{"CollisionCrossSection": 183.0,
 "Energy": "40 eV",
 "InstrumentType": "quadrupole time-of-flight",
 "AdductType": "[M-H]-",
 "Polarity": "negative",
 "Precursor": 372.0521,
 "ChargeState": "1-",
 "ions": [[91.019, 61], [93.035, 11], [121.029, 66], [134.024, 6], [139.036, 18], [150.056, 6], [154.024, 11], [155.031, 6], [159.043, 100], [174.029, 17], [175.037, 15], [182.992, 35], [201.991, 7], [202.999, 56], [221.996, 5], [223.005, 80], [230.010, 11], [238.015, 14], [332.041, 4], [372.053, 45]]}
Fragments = 238.015 C8H7F3NO2S-; 223.005 C8H6F3O2S-; 202.999 C8H5F2O2S-; 182.992 C8H4FO2S-; 159.043 C8H6F3-; 139.036 C8H5F2-; 121.029 C7H5O2-; 91.019 C6H3O-
Formula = C16H14F3NO4S
Smiles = O=S(=O)(NCc1cccc2c1OCO2)c1ccc(CC(F)(F)F)cc1
